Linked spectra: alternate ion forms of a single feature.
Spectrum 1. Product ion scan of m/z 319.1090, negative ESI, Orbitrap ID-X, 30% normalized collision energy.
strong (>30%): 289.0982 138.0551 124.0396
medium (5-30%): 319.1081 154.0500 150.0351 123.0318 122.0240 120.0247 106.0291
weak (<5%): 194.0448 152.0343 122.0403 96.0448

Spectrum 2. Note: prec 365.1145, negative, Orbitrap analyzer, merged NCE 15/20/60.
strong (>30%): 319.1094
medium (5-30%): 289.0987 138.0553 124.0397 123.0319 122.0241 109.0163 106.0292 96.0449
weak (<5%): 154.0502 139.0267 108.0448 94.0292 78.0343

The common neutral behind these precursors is 320.1163 from 319.1090 as [M-H]-; 320.1163 from 365.1145 as [M+HCOO]-.
1. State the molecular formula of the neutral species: C16H17FN2O4
2. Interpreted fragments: from the [M+HCOO]- precursor, 319.1094 C16H16FN2O4-, 289.0987 C15H14FN2O3-, 138.0553 C7H8NO2-, 122.0241 C6H4NO2-, 96.0449 C5H6NO-
3. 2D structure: c1(CNC(=O)Cn2cc(OC)c(=O)cc2CO)ccc(F)cc1
